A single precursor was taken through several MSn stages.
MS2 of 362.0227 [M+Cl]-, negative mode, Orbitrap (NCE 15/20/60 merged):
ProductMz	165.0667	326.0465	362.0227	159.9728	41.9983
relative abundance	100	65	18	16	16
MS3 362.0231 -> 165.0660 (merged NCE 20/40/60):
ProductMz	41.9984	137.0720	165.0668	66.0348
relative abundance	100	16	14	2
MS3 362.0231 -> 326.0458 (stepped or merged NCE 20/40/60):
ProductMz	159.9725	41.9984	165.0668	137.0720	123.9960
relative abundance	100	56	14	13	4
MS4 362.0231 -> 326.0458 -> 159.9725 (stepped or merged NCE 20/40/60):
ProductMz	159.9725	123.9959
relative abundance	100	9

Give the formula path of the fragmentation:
C14H15Cl3N3O2- -(C6H6Cl3N)-> C8H9N2O2-
C14H15Cl3N3O2- -(ClH)-> C14H14Cl2N3O2- -(C8H10N2O2)-> C6H4Cl2N-
FORMULA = C14H15Cl2N3O2
SMILES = Cn1cccc1C(O)CNC(=O)Nc1ccc(Cl)c(Cl)c1
